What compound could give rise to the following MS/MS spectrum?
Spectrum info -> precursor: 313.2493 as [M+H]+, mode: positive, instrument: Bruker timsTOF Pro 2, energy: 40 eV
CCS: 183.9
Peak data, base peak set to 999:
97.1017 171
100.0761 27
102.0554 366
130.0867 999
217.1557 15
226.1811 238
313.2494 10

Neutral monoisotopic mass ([M+H]+): 313.2493 - 1.0073 = 312.2420 Da
5 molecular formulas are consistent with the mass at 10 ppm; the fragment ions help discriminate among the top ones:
C17H32N2O3 +2.3 ppm, 100%
C15H29FN6 -5.6 ppm, 9%
C17H32F4 -6.4 ppm, 0%
C10H29FN8O2 +7.3 ppm, 0%
With C17H32N2O3, the peak at m/z 130.0867 becomes C6H12NO2+; with C15H29FN6 it stays unassigned.
best_formula=C17H32N2O3 ppm_error=+2.3 rdbe=3
Interpretation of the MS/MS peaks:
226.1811 C13H24NO2+, loss of morpholine (C4H9NO)
130.0867 C6H12NO2+, loss of C11H21NO
102.0554 C4H8NO2+, loss of C13H25NO
97.1017 C7H13+, loss of C10H20N2O3
The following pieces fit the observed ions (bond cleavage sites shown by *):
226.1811 *CCC(C)NC(=O)COC1CCCC(C)C1
130.0867 *CCC(C)NC(=O)CO*
102.0554 *OCC(=O)NC(*)C
97.1017 *C1CCCC(C)C1
This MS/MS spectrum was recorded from CC1CCCC(OCC(=O)NC(C)CCN2CCOCC2)C1, which has the formula C17H32N2O3.
Alternative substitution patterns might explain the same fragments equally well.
